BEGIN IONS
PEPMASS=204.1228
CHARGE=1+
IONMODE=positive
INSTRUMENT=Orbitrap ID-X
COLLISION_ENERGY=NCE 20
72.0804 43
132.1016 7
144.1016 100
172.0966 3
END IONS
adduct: [M+H]+
formula: C9H17NO4
fragments: 144.1016 C7H14NO2+, 132.1016 C6H14NO2+, 72.0804 C4H10N+
rdbe: 2
class: Organic acids and derivatives > Carboxylic acids and derivatives > Amino acids, peptides, and analogues
smiles: CC(O)C(=O)NC(C(=O)OC)C(C)C
